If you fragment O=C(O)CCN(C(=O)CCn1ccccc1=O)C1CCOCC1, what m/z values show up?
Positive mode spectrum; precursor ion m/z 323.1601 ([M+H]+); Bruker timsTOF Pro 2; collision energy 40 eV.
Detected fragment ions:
peak_list:
  78.0345: 5
  83.0496: 17
  84.0453: 15
  85.0653: 5
  86.0613: 5
  96.0450: 100
  102.0556: 3
  114.0920: 13
  126.0559: 40
  144.0666: 4
  150.0560: 30
  156.1030: 5
  168.1028: 5
  174.1133: 12
  210.1134: 6
